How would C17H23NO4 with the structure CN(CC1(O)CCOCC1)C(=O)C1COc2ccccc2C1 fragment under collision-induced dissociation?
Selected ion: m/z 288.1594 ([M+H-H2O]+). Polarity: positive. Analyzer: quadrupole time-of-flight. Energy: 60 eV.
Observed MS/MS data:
77.039 : 20
103.056 : 53
105.071 : 100
CCS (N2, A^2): 168.7
